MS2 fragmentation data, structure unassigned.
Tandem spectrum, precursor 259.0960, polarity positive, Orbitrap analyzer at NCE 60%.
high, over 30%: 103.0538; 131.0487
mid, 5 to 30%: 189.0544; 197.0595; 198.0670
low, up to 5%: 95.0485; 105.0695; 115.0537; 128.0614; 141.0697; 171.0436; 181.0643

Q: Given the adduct [M+H]+, what is the neutral mass? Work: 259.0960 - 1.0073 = 258.0887 Da.
Against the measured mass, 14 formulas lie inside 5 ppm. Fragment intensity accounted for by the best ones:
C15H14O4 -1.9 ppm, 100%
C9H15N4O3P +2.1 ppm, 100%
C6H16FN4O4P -2.3 ppm, 96%
C8H11FN6O3 +4.1 ppm, 100%
Result: C15H14O4 (-1.9 ppm, RDBE 9). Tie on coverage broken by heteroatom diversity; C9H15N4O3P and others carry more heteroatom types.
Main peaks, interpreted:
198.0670 C13H10O2+, loss of C2H5O2
197.0595 C13H9O2+, loss of C2H6O2
189.0544 C11H9O3+, loss of C4H6O
171.0436 C11H7O2+, loss of C4H8O2
131.0487 C9H7O+, loss of C6H8O3
115.0537 C9H7+, loss of C6H8O4
103.0538 C8H7+, loss of C7H8O4
It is Murrayone, C15H14O4; SMILES string C=C(C)C(=O)Cc1c(OC)ccc2ccc(=O)oc12.
Which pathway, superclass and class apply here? Shikimates and Phenylpropanoids / Coumarins / Simple coumarins
Which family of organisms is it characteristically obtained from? Rutaceae
